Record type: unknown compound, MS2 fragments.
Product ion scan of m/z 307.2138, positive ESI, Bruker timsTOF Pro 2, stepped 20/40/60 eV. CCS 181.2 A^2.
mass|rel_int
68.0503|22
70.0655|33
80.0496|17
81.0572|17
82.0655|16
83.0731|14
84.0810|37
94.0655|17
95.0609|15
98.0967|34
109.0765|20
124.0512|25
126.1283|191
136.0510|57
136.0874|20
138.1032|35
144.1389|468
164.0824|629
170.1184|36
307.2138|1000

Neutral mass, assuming [M+H]+: 307.2138 - 1.0073 = 306.2065 Da.
10 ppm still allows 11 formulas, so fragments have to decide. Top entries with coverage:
C14H31N2O3P -2.3 ppm, 96%
C16H26N4O2 +3.1 ppm, 100%
C11H27ClN8 +5.9 ppm, 91%
Top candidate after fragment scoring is C16H26N4O2 at +3.1 ppm with RDBE 6.
Explained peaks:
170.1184 C9H16NO2+, loss of C7H11N3
164.0824 C8H10N3O+, loss of C8H17NO
144.1389 C8H18NO+, loss of C8H9N3O
138.1032 C7H12N3+, loss of C9H15NO2
136.0510 C6H6N3O+, loss of C10H21NO
126.1283 C8H16N+, loss of C8H11N3O2
98.0967 C6H12N+, loss of C10H15N3O2
84.0810 C5H10N+, loss of C11H17N3O2
70.0655 C4H8N+, loss of C12H19N3O2; pyrrolinium (proline/pyrrolidine immonium)
Result: N-(5-cyclopropyl-1-methyl-1H-pyrazol-3-yl)-3-(hydroxymethyl)-3-propylpyrrolidine-1-carboxamide | C16H26N4O2 | CCCC1(CO)CCN(C(=O)Nc2cc(C3CC3)n(C)n2)C1
